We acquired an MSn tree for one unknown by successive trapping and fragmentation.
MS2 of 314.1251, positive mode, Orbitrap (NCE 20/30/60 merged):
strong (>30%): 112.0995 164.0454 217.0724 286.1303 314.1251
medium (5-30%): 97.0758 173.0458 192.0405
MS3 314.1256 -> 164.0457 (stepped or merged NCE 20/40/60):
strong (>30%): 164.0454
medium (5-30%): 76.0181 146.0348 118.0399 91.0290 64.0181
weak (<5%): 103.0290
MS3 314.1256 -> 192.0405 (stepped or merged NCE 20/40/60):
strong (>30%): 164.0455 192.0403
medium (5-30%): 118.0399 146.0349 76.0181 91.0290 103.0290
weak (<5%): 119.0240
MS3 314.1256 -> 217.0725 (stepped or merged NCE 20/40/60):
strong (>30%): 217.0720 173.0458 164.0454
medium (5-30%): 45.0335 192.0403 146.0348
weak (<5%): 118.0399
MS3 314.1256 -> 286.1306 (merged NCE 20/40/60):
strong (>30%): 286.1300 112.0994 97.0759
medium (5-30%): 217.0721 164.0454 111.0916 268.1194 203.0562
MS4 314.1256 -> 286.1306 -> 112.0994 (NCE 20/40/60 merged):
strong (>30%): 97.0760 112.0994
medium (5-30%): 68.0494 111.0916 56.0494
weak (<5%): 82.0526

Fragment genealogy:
C15H16N5O3+ -(C5H7NO)-> C10H9N4O2+
C15H16N5O3+ -(CO)-> C14H16N5O2+ -(C8H4N3O2)-> C6H12N2+
{"adduct": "[M+H]+", "formula": "C15H15N5O3", "smiles": "O=C(c1cc2c(=O)nc[nH]c2cn1)N1CCN(C2CC2)C(=O)C1"}
